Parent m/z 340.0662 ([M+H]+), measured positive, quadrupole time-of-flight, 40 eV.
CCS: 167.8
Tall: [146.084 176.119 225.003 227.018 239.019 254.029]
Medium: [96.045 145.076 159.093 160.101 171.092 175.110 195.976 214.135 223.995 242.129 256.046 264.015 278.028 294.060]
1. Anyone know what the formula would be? C14H18BrN3O2
2. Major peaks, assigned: 254.029 C10H13BrN3+; 239.019 C10H12BrN2+; 227.018 C9H12BrN2+; 225.003 C9H10BrN2+; 176.119 C10H14N3+
3. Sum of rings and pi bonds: 7
4. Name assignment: 1-[5-bromo-8-(dimethylamino)-1,2,3,4-tetrahydro-2,7-naphthyridin-2-yl]-2-hydroxybut-3-en-1-one
5. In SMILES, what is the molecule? C=CC(O)C(=O)N1CCc2c(Br)cnc(N(C)C)c2C1
